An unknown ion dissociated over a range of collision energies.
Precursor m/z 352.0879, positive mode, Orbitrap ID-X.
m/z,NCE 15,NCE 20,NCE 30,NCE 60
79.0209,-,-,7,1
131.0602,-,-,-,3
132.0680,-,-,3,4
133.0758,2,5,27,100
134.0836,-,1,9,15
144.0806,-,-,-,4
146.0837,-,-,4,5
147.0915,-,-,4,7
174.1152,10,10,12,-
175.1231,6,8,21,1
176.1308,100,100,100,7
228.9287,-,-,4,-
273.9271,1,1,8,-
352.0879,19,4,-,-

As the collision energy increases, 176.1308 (C11H16N2+) gives way to 133.0758 (C8H9N2+) as the dominant ion.
1. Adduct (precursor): [M+H]+
2. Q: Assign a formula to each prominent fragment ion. 176.1308 C11H16N2+, 175.1231 C11H15N2+, 174.1152 C11H14N2+, 134.0836 C8H10N2+, 133.0758 C8H9N2+
3. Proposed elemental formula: C16H18ClN3O2S
4. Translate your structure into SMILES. CC1CN(C)c2ccccc2N(S(=O)(=O)c2cncc(Cl)c2)C1
